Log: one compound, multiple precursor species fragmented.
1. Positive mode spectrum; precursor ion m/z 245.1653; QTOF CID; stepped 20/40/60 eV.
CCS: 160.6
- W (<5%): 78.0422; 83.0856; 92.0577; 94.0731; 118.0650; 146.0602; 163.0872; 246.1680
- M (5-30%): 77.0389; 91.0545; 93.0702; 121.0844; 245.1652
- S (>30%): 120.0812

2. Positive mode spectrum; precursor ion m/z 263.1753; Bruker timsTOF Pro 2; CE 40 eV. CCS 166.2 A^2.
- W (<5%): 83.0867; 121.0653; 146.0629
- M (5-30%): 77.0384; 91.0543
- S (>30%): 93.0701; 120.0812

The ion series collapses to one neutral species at 262.1686 from 245.1653 as [M+H-H2O]+; 262.1680 from 263.1753 as [M+H]+.
1. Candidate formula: C15H22N2O2
2. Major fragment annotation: from the [M+H]+ precursor, 120.0812 C8H10N+, 93.0701 C7H9+, 91.0543 C7H7+, 77.0384 C6H5+
3. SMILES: O=C(NCc1ccccc1CO)NCC1CCCC1
